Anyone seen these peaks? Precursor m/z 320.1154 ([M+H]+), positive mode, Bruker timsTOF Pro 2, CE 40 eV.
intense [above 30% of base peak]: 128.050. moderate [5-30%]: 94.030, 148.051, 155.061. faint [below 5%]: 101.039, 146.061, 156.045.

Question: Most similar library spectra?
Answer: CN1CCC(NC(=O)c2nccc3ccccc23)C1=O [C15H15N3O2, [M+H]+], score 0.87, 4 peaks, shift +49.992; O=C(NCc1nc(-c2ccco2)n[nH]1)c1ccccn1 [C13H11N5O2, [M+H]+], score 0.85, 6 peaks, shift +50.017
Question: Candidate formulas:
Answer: C12H16F3N5S (+0.9 ppm), C7H20ClFN7O2P (-2.3 ppm), C13H21NO6S (-2.6 ppm), C17H13N5O2 (+3.8 ppm); 52 CHNOPSFCl formulas within 10 ppm
Question: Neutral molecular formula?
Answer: C17H13N5O2
Question: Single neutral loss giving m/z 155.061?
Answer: C7H7N3O2
Question: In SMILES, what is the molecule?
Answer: O=C(NCc1nc(-c2ccco2)n[nH]1)c1ccc2ccccc2n1
